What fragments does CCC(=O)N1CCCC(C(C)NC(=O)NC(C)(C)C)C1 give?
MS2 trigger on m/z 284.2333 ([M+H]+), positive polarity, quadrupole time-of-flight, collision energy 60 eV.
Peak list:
+++ (>30%):
112.113 [C7H14N+]
++ (5-30%):
70.065 [C4H8N+] / 81.071 [C6H9+] / 82.065 [C5H8N+] / 83.073 [C5H9N+] / 84.081 [C5H10N+] / 95.086 [C7H11+] / 155.119 [C8H15N2O+]
+ (<5%):
67.053 / 70.030 [C3H4NO+] / 77.041 / 79.055 [C6H7+] / 83.088 [C6H11+] / 86.062 [C4H8NO+] / 100.114 [C6H14N+]
